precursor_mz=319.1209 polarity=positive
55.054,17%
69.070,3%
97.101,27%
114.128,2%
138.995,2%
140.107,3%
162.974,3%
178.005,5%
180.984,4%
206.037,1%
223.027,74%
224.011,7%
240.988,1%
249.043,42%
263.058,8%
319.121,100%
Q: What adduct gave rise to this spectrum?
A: [M+H]+
Q: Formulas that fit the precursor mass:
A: C14H22O6S (-0.3 ppm), C17H19ClN2O2 (+0.4 ppm), C12H16F2N4O4 (-1.1 ppm), C10H19ClN8S (-1.8 ppm), C9H17F3N4O5 (-4.7 ppm); 27 CHNOPSFCl formulas within 5 ppm
Q: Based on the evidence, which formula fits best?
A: C17H19ClN2O2
Q: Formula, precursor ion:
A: C17H20ClN2O2+
Q: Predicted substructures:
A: amide; benzene ring; piperidine; aryl chloride
Q: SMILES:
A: CC1CCCC(C)N1C(=O)c1cc(-c2ccccc2Cl)on1
Q: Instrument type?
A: Orbitrap ID-X
Q: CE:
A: 20% (normalized)
